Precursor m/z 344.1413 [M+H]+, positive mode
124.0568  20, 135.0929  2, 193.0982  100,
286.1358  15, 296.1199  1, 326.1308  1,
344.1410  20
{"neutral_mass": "343.1332", "formula": "C18H18FN3O3", "precursor_ion": "C18H19FN3O3+", "fragments": "286.1358 C16H17FN3O+, 124.0568 C7H7FN+", "smiles": "O=C(CO)Nc1cccc(NC2CCN(c3ccccc3F)C2=O)c1", "instrument": "Bruker timsTOF Pro 2", "collision_energy": "20 eV", "ccs": "179.0"}
